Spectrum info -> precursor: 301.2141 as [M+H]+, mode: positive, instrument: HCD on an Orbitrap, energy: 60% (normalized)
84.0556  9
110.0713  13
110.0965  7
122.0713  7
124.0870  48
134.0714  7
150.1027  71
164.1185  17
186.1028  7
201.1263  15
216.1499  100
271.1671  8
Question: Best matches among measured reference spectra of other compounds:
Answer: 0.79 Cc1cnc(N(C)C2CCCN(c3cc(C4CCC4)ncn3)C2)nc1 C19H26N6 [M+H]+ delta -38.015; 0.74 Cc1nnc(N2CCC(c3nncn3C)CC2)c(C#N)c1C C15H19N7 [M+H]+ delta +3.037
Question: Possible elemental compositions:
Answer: C18H27F3 (+1.1 ppm), C13H25FN6O (-1.9 ppm), C16H24N6 (+1.9 ppm), C15H28F4O (-2.7 ppm), C15H29ClN4 (-4.2 ppm)
Question: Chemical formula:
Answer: C16H24N6
Question: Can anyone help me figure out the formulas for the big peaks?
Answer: 216.1499 C13H18N3+, 201.1263 C12H15N3+, 164.1185 C9H14N3+, 150.1027 C8H12N3+, 124.0870 C6H10N3+
Question: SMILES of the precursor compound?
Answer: Cn1cnnc1C1CCN(c2nccc(C(C)(C)C)n2)CC1
